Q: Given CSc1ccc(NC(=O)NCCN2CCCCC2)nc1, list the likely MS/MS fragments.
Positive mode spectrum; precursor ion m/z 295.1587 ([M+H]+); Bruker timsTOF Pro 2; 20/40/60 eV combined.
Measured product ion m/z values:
m/z:80.0502; ab:2.6
m/z:84.0816; ab:2.7
m/z:97.0114; ab:15.8
m/z:99.0560; ab:8.9
m/z:108.9988; ab:7.8
m/z:112.1129; ab:39.9
m/z:124.0224; ab:16.3
m/z:126.0254; ab:9.0
m/z:129.1393; ab:27.1
m/z:141.0489; ab:41.4
m/z:152.0047; ab:8.1
m/z:155.1186; ab:100.0
m/z:167.0282; ab:81.6
m/z:210.0706; ab:20.2
m/z:295.1598; ab:55.2
CCS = 173.8
